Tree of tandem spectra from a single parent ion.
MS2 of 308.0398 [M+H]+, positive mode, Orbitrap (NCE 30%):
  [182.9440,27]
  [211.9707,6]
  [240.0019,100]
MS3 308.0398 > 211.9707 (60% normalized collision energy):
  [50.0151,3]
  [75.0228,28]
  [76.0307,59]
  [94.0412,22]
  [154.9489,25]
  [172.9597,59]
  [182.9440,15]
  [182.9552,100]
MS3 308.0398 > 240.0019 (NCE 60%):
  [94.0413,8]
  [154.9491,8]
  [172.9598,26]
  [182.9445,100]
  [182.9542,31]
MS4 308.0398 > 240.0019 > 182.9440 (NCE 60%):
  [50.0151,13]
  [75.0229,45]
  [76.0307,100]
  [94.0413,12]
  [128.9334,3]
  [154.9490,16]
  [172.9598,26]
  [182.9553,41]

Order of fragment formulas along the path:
C13H15BrN3O+ -(C5H8N2)-> C8H7BrNO+
C13H15BrN3O+ -(C3H4N2)-> C10H11BrNO+ -(C3H7N)-> C7H4BrO+
Q: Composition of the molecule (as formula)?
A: C13H14BrN3O
Q: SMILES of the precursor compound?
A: O=C(NCCCn1ccnc1)c1cccc(Br)c1
Q: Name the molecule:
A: 3-bromo-N-[3-(1H-imidazol-1-yl)propyl]benzamide
